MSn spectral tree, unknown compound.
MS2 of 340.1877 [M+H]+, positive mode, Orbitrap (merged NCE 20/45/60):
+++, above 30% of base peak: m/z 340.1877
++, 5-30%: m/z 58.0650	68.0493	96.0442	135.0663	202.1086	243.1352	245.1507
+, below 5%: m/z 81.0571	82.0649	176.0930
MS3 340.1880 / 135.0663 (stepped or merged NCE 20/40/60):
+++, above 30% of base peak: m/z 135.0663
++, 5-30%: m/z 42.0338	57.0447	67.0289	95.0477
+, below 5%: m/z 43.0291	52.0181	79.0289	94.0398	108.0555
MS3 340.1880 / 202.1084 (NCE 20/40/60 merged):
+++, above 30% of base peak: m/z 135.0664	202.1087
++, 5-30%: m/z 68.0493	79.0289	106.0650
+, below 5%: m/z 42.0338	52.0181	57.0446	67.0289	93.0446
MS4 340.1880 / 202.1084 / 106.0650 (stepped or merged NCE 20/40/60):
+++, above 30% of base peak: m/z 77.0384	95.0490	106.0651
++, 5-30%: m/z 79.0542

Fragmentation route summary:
C17H22N7O+, minus C11H15N3O gives C6H7N4+
C17H22N7O+, minus C7H10N2O gives C10H12N5+, minus C3H4N4 gives C7H8N+
formula: C17H21N7O
smiles: c1cc2nnc(C)n2nc1N1CC2CN(Cc3cc(C)no3)CC2C1
